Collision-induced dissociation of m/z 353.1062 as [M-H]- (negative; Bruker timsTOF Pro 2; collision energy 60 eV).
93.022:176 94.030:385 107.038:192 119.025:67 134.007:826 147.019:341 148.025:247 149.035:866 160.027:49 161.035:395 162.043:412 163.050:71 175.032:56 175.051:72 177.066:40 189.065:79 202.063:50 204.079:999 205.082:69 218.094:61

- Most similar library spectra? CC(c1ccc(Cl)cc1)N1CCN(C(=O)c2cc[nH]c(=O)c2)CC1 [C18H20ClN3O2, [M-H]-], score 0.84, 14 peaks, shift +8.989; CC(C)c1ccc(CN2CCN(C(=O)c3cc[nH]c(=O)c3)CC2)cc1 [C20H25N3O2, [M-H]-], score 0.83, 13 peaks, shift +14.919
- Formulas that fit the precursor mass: C10H16F6N4O3 (+2.3 ppm), C15H19ClF4N2O (+3.6 ppm), C18H18N4O2S (-4.4 ppm), C23H15FN2O (-9.5 ppm); 96 CHNOPSFCl formulas within 10 ppm
- Proposed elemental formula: C18H18N4O2S
- What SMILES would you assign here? C1CN(Cc2nc3ccccc3s2)CCN1C(=O)c1cncc(O)c1
- Identified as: 5-{4-[(1,3-benzothiazol-2-yl)methyl]piperazine-1-carbonyl}pyridin-3-ol
